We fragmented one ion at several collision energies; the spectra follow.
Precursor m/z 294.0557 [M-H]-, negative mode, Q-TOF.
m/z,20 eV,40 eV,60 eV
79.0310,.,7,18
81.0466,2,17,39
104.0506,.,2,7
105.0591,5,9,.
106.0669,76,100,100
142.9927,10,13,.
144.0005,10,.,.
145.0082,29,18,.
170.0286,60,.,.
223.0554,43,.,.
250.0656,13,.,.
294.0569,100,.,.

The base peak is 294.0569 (C12H12N3O4S-) when the collision energy is low and 106.0669 (C7H8N-) when it is high.
- Peak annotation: 250.0656 C11H12N3O2S-; 170.0286 C7H8NO2S-; 145.0082 C4H5N2O2S-; 144.0005 C4H4N2O2S-; 142.9927 C4H3N2O2S-; 106.0669 C7H8N-; 81.0466 C4H5N2-; 79.0310 C4H3N2-
- Formula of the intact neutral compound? C12H13N3O4S
- What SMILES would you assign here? Cc1ccc(NS(=O)(=O)c2cnn(C)c2)cc1C(=O)O
